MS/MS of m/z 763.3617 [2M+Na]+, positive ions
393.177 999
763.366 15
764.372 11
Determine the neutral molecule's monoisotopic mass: 370.1868. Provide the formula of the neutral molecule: C19H25F3N2O2. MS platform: Bruker timsTOF Pro 2. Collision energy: 20 eV. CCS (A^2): 259.3.
